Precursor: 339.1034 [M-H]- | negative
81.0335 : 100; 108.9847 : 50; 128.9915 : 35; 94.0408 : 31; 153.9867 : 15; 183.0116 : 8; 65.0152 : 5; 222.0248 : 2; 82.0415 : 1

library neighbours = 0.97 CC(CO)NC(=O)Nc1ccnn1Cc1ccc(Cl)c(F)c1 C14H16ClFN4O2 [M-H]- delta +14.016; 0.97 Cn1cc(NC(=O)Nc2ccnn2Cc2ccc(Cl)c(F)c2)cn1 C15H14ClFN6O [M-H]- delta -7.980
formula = C15H18ClFN4O2
precursor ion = C15H17ClFN4O2-
fragments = 128.9915 C6H3ClF-, 108.9847 C6H2Cl-, 81.0335 C5H5O-
smiles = C(c1ccc(Cl)c(F)c1)n1nccc1NC(=O)NCC(C)(C)O
instrument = Bruker timsTOF Pro 2
collision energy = 60 eV
ccs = 179.0
